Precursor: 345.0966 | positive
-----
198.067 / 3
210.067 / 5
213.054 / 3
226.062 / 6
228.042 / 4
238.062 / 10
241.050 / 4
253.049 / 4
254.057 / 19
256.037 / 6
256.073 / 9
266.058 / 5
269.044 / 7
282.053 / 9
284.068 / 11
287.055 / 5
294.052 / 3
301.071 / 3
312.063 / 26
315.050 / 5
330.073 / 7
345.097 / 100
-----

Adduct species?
[M+H]+
Neutral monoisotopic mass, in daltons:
344.0896
What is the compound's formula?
C18H16O7
Note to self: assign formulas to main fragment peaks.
330.073 C17H14O7+; 312.063 C17H12O6+; 284.068 C16H12O5+; 282.053 C16H10O5+; 269.044 C15H9O5+; 256.073 C15H12O4+; 254.057 C15H10O4+; 238.062 C15H10O3+
What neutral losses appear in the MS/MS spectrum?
CH3 (a methyl radical) to 330.073
What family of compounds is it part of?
Benzenoids / Anthracenes
NP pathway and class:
Polyketides / Polycyclic aromatic polyketides
Deduced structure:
COc1cc2c(c(O)c1OC)C(=O)c1c(cc(C)c(O)c1OC)C2=O
Proposed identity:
Obtusin
From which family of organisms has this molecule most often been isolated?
Fabaceae
Instrument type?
Orbitrap ID-X
Which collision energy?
NCE 20/45/60 merged
